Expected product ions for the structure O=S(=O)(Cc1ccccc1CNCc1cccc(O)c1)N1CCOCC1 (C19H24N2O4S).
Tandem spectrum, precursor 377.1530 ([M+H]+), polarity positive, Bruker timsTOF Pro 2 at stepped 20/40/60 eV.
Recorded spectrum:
<peaks>
• (377.1542 85%)
• (290.0856 16%)
• (242.1186 22%)
• (226.1238 16%)
• (190.1237 19%)
• (118.0660 17%)
• (107.0501 100%)
• (105.0708 56%)
</peaks>
Collision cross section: 188.8
